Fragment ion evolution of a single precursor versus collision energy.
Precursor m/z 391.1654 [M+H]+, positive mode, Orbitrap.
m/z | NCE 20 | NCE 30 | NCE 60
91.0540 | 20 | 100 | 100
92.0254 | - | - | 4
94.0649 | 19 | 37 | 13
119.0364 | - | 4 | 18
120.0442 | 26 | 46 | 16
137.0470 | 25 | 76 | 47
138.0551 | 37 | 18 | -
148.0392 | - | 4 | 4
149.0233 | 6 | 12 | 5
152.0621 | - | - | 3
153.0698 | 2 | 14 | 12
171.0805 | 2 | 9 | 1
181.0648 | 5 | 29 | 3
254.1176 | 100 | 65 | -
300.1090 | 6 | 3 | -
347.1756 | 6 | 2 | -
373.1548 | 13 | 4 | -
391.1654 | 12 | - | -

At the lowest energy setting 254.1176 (C16H16NO2+) is the base peak; at the highest, 91.0540 (C7H7+) is.
formula	C23H22N2O4
smiles	CCOc1cc(C=NNc2ccccc2C(=O)O)ccc1OCc1ccccc1
